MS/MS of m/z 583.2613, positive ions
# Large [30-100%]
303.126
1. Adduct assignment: [2M+Na]+
2. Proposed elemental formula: C13H20N4OS
3. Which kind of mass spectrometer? Bruker timsTOF Pro 2
4. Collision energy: 20 eV
5. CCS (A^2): 244.4
